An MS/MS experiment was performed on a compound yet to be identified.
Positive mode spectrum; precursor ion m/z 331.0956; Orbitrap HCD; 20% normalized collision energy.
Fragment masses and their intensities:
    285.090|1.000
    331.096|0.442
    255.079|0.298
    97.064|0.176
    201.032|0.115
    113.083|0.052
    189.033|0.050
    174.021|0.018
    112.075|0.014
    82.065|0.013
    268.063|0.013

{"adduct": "[M+H]+", "neutral_mass": "330.0886", "precursor_ion": "C13H19N2O6S+", "formula": "C13H18N2O6S", "rdbe": "6", "smiles": "COc1cncc(S(=O)(=O)NCC2(C(=O)O)CCOCC2)c1"}
